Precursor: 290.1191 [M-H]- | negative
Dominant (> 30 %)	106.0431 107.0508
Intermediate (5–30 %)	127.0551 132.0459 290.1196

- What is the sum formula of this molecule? C19H17NO2
- Peak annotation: 127.0551 C10H7-; 107.0508 C7H7O-; 106.0431 C7H6O-
- Can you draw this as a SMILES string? Cc1ccc(C(=O)NCc2ccc3ccccc3c2)cc1O
- Give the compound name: 3-hydroxy-4-methyl-N-[(naphthalen-2-yl)methyl]benzamide
- MS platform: Bruker timsTOF Pro 2
- CE: 40 eV
- CCS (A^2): 181.8
